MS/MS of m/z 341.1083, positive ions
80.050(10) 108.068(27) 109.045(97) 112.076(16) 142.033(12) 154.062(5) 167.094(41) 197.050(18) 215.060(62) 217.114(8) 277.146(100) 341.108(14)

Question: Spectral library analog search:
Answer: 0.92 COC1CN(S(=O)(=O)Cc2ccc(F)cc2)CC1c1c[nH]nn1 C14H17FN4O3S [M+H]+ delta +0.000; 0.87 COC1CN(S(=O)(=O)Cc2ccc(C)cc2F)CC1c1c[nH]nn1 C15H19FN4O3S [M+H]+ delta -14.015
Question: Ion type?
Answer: [M+H]+
Question: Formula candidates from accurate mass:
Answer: C14H17FN4O3S (+1.4 ppm), C16H18ClF5 (-2.0 ppm), C11H16ClF3N6O (-4.7 ppm), C14H17F5N2S (-6.6 ppm), C12H21ClN2O7 (-8.0 ppm); 91 CHNOPSFCl formulas within 10 ppm
Question: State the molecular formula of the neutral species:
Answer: C14H17FN4O3S
Question: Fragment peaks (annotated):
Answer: 109.045 C7H6F+, 108.068 C6H8N2+, 80.050 C5H6N+
Question: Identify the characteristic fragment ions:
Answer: 109.045 = fluorobenzyl
Question: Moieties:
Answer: methoxy; sulfonamide; benzene ring; pyrrolidine; aryl fluoride
Question: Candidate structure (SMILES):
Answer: COC1CN(S(=O)(=O)Cc2ccccc2F)CC1c1c[nH]nn1
Question: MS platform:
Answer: Bruker timsTOF Pro 2
Question: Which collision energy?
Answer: 20 eV
Question: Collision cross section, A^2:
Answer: 173.0
